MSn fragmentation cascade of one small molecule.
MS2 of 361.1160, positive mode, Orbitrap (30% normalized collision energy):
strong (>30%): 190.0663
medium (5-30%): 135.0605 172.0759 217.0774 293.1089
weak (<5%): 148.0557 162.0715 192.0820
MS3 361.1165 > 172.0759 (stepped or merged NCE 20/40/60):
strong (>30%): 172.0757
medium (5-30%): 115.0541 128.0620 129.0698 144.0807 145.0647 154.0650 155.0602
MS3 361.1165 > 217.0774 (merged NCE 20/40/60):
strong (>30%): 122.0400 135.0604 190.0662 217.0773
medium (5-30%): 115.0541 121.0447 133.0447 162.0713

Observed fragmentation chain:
C19H16F3N2O2+ -(C8H6F3NO)-> C11H10NO+
C19H16F3N2O2+ -(C7H6F2O)-> C12H10FN2O+
State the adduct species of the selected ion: [M+H]+. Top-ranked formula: C19H15F3N2O2. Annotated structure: O=C(NCCc1coc(-c2ccc(F)cc2)n1)C(F)(F)c1ccccc1. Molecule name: 2,2-difluoro-N-{2-[2-(4-fluorophenyl)-1,3-oxazol-4-yl]ethyl}-2-phenylacetamide.
